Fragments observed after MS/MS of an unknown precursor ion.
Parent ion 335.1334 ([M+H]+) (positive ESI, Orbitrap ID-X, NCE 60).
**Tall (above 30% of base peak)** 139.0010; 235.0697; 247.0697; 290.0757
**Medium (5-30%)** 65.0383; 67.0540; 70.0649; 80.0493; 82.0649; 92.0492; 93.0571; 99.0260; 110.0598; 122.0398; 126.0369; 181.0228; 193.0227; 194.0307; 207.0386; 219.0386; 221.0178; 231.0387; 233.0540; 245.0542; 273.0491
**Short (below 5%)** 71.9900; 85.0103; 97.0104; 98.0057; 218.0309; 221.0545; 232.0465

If [M+H]+ is correct, the neutral compound is 335.1334 - 1.0073 = 334.1261 Da.
Exam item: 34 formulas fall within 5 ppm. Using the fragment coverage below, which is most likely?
C15H21ClF2N2O2 +0.5 ppm, 79%
C16H19FN4OS -0.7 ppm, 100%
C10H18F4N4O4 -0.9 ppm, 74%
C11H14N10O3 +3.3 ppm, 76%
C9H16F2N10S +3.9 ppm, 82%
Flag: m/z 110.0598 has no C9H16F2N10S-derived formula; C16H19FN4OS gives C6H8NO+.
Fragment-based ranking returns C16H19FN4OS; error = -0.7 ppm, RDBE = 9.
With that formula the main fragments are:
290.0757 C14H13FN3OS+, loss of dimethylamine or ethylamine (C2H7N)
273.0491 C14H10FN2OS+, loss of C2H10N2
247.0697 C13H12FN2S+, loss of C3H8N2O
245.0542 C13H10FN2S+, loss of C3H10N2O
235.0697 C12H12FN2S+, loss of C4H8N2O
219.0386 C11H8FN2S+, loss of C5H12N2O
207.0386 C10H8FN2S+, loss of C6H12N2O
110.0598 C6H8NO+, loss of C10H12FN3S
67.0540 C5H7+, loss of C11H13FN4OS
Rough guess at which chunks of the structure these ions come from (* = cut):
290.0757 *C(=O)N1CCCC(c2nnc(-c3ccccc3F)s2)C1
247.0697 *CCCC(C*)c1nnc(-c2ccccc2F)s1
245.0542 *CCCC(C*)c1nnc(-c2ccccc2F)s1
110.0598 *C(=O)N1CCCC(*)C1
In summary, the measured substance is c1cccc(-c2nnc(C3CCCN(C(=O)NCC)C3)s2)c1F, of composition C16H19FN4OS.
